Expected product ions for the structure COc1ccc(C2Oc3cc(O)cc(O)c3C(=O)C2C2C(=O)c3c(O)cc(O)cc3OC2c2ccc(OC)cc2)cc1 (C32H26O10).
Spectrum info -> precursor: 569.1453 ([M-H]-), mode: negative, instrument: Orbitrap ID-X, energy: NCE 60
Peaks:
57.0344 38 C3H5O-
63.0239 2 C5H3-
65.0032 9 C4HO-
83.0138 9 C4H3O2-
107.0138 11 C6H3O2-
125.0244 100 C6H5O3-
151.0036 19 C7H3O4-
195.0446 3 C13H7O2-
237.0550 3 C15H9O3-
242.0577 2 C14H10O4-
266.0572 5 C16H10O4-
293.0440 3 C17H9O5-
307.0230 11 C17H7O6-
